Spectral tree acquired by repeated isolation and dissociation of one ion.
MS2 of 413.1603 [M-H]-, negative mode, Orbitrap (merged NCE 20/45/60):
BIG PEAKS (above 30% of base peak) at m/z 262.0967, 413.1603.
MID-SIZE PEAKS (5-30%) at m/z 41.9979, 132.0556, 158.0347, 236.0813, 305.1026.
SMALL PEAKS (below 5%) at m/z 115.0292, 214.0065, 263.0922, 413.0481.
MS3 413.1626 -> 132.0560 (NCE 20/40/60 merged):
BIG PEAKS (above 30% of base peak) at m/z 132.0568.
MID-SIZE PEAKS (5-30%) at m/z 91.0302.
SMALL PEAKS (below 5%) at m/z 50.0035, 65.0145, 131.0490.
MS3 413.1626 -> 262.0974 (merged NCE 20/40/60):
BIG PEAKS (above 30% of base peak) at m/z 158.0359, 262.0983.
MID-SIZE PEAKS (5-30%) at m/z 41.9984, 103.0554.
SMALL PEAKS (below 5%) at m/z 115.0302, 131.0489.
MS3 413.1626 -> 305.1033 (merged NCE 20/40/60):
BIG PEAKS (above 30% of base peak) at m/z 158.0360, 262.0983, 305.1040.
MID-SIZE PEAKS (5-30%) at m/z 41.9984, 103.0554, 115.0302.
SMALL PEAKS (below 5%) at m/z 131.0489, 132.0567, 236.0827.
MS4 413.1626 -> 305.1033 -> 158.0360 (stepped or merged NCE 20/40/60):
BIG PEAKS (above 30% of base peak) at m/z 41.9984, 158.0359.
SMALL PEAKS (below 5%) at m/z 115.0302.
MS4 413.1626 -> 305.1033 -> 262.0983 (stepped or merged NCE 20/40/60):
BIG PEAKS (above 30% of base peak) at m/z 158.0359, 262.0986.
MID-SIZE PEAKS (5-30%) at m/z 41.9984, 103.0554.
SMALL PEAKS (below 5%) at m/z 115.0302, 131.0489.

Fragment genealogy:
C24H21N4O3- -(C17H15NO3)-> C7H6N3-
C24H21N4O3- -(C8H9NO2)-> C16H12N3O-
C24H21N4O3- -(C7H8O)-> C17H13N4O2- -(C9H9NO)-> C8H4N3O-
C24H21N4O3- -(C7H8O)-> C17H13N4O2- -(CHNO)-> C16H12N3O-
Chemical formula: C24H22N4O3. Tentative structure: c12cc[nH]c1nccc2NC(=O)c1ccc(C(C)NC(=O)OCc2ccccc2)cc1.
